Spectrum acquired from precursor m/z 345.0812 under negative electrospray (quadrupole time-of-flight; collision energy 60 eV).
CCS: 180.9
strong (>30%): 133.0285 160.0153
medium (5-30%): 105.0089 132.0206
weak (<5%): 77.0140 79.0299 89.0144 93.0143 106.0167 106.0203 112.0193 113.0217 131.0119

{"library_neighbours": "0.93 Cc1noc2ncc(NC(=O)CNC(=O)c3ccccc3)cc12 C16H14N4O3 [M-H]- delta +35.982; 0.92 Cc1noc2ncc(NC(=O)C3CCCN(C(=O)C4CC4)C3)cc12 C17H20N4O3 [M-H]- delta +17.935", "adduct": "[M-H]-", "neutral_mass": "346.0877", "candidate_formulas": "C16H12F2N4O3 (+2.1 ppm), C14H9F3N8 (-5.1 ppm), C8H20Cl2N8OS (+7.8 ppm); 101 CHNOPSFCl formulas within 10 ppm", "formula": "C16H12F2N4O3", "groups": "amide, benzene ring, pyridine, aryl fluoride", "smiles": "c1c(F)cc(F)cc1C(=O)NCC(=O)Nc1cnc2onc(C)c2c1"}
